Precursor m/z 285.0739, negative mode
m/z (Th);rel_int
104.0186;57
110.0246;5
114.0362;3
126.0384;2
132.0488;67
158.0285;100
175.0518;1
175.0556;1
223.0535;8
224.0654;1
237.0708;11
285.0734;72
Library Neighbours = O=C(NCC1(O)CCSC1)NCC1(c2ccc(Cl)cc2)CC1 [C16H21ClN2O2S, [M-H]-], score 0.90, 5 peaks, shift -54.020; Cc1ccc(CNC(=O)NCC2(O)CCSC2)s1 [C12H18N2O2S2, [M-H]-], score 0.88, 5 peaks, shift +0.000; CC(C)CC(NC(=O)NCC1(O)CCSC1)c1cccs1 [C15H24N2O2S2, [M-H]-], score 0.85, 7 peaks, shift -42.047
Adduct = [M-H]-
Formula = C12H18N2O2S2
Smiles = Cc1ccsc1CNC(=O)NCC1(O)CCSC1
Instrument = Bruker timsTOF Pro 2
Collision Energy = 20 eV
Ccs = 168.1
